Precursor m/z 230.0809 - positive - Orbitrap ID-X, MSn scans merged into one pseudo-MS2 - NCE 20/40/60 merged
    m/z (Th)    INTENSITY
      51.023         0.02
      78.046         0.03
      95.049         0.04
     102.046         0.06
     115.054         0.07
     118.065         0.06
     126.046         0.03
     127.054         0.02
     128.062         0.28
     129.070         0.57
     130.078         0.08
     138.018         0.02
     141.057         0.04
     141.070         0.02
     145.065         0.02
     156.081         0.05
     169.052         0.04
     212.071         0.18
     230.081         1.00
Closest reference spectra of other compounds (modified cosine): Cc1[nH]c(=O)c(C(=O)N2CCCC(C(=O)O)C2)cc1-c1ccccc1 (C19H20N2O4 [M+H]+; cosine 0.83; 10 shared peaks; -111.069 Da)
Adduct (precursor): [M+H]+
MONOISOTOPIC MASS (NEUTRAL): 229.0739
Formula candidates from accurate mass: C11H13F2NS (-0.2 ppm), C13H11NO3 (-1.2 ppm), C5H13ClFN5O2 (-2.4 ppm); 8 CHNOPSFCl formulas within 5 ppm
Formula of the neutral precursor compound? C13H11NO3
What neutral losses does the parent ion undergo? H2O (water) to 212.071
In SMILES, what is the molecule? Cc1cccc(-c2ccc(C(=O)O)c(=O)[nH]2)c1
